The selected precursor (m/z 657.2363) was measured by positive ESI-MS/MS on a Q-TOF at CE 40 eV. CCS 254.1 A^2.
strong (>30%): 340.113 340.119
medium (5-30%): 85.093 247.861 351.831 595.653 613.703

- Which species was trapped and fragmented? [2M+Na]+
- So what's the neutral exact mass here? 317.1239
- Give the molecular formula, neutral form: C15H18F3NO3
- IHD? 6
